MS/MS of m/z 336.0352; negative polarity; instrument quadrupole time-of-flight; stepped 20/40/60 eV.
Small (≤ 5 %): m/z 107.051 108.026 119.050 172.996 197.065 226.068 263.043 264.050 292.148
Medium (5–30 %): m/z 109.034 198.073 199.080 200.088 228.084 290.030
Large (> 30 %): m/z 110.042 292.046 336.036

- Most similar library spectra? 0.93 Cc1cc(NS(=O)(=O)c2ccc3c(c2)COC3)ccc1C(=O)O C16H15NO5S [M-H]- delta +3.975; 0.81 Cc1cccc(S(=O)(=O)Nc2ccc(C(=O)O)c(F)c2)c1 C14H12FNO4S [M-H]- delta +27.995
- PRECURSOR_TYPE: [M-H]-
- Which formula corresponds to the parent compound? C15H12FNO5S
- Main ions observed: 292.046 C14H11FNO3S-; 290.030 C14H9FNO3S-; 110.042 C6H5FN-
- Write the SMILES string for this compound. O=C(O)c1cc(F)ccc1NS(=O)(=O)c1ccc2c(c1)COC2
- Proper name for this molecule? 2-(1,3-dihydro-2-benzofuran-5-sulfonamido)-5-fluorobenzoic acid
